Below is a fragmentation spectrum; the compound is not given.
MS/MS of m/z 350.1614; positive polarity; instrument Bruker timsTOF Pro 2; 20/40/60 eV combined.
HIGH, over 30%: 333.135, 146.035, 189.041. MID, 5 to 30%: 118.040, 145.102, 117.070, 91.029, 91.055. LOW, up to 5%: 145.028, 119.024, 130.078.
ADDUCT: [M+H]+
FORMULA: C19H19N5O2
SMILES: CC1CC1C(NC(=O)c1ccnc2c(C(N)=O)cnn12)c1ccccc1
NAME: N7-[(2-methylcyclopropyl)(phenyl)methyl]pyrazolo[1,5-a]pyrimidine-3,7-dicarboxamide
